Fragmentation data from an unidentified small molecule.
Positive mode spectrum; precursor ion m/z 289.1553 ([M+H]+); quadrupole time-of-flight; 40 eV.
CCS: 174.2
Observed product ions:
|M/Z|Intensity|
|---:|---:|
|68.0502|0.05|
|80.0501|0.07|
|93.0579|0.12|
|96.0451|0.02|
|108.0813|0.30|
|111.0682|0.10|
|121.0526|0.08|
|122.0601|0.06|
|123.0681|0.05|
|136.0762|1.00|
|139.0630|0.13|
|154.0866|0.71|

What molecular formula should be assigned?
C16H20N2O3
Structure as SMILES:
COc1cc(NC(=O)c2cc[nH]c2C(C)C)cc(OC)c1
Compound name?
N-(3,5-dimethoxyphenyl)-2-(propan-2-yl)-1H-pyrrole-3-carboxamide
